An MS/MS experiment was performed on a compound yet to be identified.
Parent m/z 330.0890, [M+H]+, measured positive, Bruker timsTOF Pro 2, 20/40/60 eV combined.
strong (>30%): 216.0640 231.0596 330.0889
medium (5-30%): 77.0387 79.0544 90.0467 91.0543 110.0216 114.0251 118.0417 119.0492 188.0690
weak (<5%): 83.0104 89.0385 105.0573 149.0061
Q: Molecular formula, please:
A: C14H14F3N3OS
Q: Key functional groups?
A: amide; thioether; benzene ring; imidazole; trifluoromethyl
Q: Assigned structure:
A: Cn1ccnc1SCc1cccc(C(=O)NCC(F)(F)F)c1
Q: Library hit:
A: 3-{[(1-methyl-1H-imidazol-2-yl)sulfanyl]methyl}-N-(2,2,2-trifluoroethyl)benzamide
